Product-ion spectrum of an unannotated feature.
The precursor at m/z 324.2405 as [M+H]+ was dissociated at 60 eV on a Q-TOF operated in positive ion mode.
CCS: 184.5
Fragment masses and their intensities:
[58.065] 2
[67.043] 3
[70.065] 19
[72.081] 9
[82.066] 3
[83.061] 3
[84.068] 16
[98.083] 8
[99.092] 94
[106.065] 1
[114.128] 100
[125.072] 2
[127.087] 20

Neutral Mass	323.2321
Precursor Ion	C16H30N5O2+
Fragments	127.087 C6H11N2O+; 114.128 C7H16N+; 99.092 C5H11N2+
Formula	C16H29N5O2
Rdbe	5
Name	4,4-dimethyl-1-{4-[(3-methyl-1,2,4-oxadiazol-5-yl)methyl]piperazin-1-yl}-2-(methylamino)pentan-1-one
Smiles	CNC(CC(C)(C)C)C(=O)N1CCN(Cc2nc(C)no2)CC1
